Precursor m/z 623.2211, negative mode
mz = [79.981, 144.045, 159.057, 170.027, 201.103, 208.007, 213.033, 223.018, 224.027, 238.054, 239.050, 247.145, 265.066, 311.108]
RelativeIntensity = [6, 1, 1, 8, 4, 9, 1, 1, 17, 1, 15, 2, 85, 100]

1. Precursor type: [2M-H]-
2. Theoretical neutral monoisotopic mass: 312.1144
3. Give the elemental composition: C14H20N2O4S
4. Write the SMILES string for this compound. O=C(NC1CC(OCC)C1)c1cc(C)ccc1S(N)(=O)=O
5. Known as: 5-methyl-N-[(1s,3s)-3-ethoxycyclobutyl]-2-sulfamoylbenzamide
6. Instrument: Bruker timsTOF Pro 2
7. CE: 60 eV
8. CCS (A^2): 243.7
